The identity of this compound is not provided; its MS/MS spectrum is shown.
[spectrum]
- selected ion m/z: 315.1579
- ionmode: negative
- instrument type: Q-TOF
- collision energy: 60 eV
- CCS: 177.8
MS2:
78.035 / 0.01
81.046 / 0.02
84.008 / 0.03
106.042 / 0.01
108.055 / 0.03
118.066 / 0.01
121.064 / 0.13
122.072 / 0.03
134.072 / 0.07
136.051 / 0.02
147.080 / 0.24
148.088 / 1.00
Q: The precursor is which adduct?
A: [M-H]-
Q: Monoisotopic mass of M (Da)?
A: 316.1648
Q: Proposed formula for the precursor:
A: C15H19N6O2-
Q: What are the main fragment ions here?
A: 148.088 C8H10N3-, 134.072 C7H8N3-, 108.055 C5H6N3-
Q: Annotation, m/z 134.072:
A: C7H8N3-
Q: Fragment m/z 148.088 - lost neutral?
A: C7H9N3O2
Q: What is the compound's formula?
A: C15H20N6O2
Q: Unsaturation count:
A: 9
Q: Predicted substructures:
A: amide, pyrazole
Q: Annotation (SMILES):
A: Cn1nccc1C(=O)NCC1CCC(c2nc(C3CC3)n[nH]2)O1
